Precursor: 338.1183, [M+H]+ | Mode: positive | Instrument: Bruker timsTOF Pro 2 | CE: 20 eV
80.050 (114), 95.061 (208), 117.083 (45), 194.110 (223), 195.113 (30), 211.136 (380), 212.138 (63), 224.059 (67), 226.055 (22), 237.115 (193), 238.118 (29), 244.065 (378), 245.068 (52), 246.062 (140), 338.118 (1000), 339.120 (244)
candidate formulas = C15H17ClFN5O (+1.4 ppm), C15H19N3O4S (+4.1 ppm), C10H19F4N3O3S (+8.0 ppm), C17H20ClNO4 (+8.7 ppm), C13H19N7S2 (-9.8 ppm); 67 CHNOPSFCl formulas within 10 ppm
formula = C15H17ClFN5O
fragments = 244.065 C10H12ClFN3O+; 237.115 C11H14FN4O+; 224.059 C10H11ClN3O+; 211.136 C10H16FN4+; 80.050 C5H6N+
groups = amide, tertiary amine, pyrrolidine, pyrimidine, aryl chloride
smiles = O=C(NCC1CC(F)CN1Cc1cncnc1)c1cc(Cl)c[nH]1
name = 4-chloro-N-{[(2S,4S)-4-fluoro-1-[(pyrimidin-5-yl)methyl]pyrrolidin-2-yl]methyl}-1H-pyrrole-2-carboxamide
